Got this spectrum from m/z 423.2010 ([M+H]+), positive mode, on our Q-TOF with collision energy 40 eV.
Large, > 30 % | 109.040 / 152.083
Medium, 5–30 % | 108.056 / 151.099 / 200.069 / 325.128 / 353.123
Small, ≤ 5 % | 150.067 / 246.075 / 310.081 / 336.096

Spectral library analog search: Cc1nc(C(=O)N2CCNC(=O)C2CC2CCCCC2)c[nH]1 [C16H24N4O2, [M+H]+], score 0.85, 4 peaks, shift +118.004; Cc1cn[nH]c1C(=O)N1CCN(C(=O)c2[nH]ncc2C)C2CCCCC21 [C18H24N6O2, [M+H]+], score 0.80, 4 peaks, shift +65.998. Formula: C21H25F3N4O2. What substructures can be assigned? amide, lactam, benzene ring, piperazine, pyrazole, trifluoromethyl. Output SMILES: c1cc(C2C(=O)NCCN2C(=O)c2cc(C)nn2C(CC)CC)ccc1C(F)(F)F.
